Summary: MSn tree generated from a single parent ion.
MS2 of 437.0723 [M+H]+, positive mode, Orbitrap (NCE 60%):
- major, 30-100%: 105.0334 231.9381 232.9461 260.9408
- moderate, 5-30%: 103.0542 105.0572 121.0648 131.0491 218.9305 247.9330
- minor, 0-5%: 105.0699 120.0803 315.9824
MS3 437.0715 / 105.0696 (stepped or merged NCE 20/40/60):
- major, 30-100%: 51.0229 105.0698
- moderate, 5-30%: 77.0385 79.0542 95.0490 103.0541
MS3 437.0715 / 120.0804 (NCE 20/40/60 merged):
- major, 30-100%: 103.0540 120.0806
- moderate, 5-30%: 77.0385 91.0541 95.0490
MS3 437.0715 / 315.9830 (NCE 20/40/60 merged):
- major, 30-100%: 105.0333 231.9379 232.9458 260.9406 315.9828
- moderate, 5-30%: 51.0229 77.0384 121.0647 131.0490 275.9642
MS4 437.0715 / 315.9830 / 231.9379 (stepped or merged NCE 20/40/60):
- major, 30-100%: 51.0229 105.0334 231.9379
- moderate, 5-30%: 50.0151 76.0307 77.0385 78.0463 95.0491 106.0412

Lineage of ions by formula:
C19H22IN2O2+, minus C11H13IN2O2 gives C8H9+
C19H22IN2O2+, minus C11H12INO2 gives C8H10N+
C19H22IN2O2+, minus C8H11N gives C11H11INO2+, minus C4H6NO gives C7H5IO+
Formula	C19H21IN2O2
Smiles	CCOc1cc(CNCCc2ccccc2)cc(I)c1OCC#N
